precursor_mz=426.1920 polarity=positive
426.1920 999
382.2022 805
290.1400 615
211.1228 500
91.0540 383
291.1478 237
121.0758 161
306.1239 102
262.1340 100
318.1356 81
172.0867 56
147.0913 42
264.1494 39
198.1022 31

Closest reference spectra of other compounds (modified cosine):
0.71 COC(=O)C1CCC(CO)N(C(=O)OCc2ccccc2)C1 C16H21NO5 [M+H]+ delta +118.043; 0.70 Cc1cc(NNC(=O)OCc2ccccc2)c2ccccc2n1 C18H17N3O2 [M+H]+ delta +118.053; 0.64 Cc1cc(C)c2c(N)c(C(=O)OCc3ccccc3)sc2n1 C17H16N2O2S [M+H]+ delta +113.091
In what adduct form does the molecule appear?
[M+H]+
Exact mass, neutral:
425.1852
Elemental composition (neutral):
C25H23N5O2
What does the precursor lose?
CO2 (carbon dioxide) to 382.2022
Any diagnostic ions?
91.0540 = benzyl/tropylium
Proposed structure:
O=C(OCc1ccccc1)c1nc2ccccc2nc1N1CCN(c2ccccn2)CC1
Compound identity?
BENZYL 3-[4-(PYRIDIN-2-YL)PIPERAZIN-1-YL]QUINOXALINE-2-CARBOXYLATE
Instrument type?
Orbitrap ID-X
Which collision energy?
20% (normalized)
